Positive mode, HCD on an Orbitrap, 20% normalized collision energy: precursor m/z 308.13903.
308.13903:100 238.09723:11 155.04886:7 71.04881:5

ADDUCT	[M+H]+
NEUTRAL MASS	307.1321
FORMULA	C18H17N3O2
FRAGMENTS	238.09723 C14H12N3O+; 155.04886 C11H7O+; 71.04881 C4H7O+
SMILES	O=C(Nc1cnn(C2CCOC2)c1)c1cccc2ccccc12
